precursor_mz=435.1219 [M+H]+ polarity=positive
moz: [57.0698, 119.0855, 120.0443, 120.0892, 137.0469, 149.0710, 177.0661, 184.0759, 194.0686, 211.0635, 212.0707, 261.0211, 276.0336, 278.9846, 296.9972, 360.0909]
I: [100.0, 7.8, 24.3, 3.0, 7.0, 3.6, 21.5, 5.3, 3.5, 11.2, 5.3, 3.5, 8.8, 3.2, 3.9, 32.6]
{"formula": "C20H22N2O7S", "diagnostic_ions": "57.0698 = butyl cation", "class": "Benzene and substituted derivatives / Benzoic acids and derivatives", "smiles": "CC(C)(C)C(=O)Oc1ccc(S(=O)(=O)Nc2ccccc2C(=O)NCC(=O)O)cc1", "name": "Sivelestat", "instrument": "Orbitrap ID-X", "collision_energy": "merged NCE 15/20/60"}
